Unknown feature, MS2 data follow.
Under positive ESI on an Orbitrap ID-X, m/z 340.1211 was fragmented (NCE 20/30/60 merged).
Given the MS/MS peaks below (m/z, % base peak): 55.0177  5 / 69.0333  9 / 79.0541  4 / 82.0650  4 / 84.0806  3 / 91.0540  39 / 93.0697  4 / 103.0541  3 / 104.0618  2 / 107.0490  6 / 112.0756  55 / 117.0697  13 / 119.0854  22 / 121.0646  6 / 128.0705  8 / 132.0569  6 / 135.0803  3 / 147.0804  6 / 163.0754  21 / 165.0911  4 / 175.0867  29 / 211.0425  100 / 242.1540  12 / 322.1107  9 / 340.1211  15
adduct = [M+H]+
precursor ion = C16H22NO5S+
fragments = 322.1107 C16H20NO4S+, 211.0425 C10H11O3S+, 128.0705 C6H10NO2+, 119.0854 C9H11+, 117.0697 C9H9+, 112.0756 C6H10NO+, 91.0540 C7H7+, 69.0333 C4H5O+
diagnostic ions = 91.0540 = benzyl/tropylium
formula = C16H21NO5S
rdbe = 7
smiles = CC1C(C(=O)O)CCN1S(=O)(=O)c1ccc2c(c1)CC(C)(C)O2
